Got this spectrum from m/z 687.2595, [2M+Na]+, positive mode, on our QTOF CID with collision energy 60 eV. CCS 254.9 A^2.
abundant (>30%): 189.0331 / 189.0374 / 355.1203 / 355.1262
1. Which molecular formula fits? C15H19F3N2O3
